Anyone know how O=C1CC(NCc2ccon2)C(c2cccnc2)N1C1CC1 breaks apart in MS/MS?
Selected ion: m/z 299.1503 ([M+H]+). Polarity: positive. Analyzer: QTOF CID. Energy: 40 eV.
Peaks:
82.0288; 54 C4H4NO+
92.0496; 61 C6H6N+
117.0574; 47 C8H7N+
118.0652; 100 C8H8N+
131.0610; 53 C8H7N2+
145.0764; 56 C9H9N2+
146.0721; 79 C8H8N3+
159.0920; 88 C10H11N2+
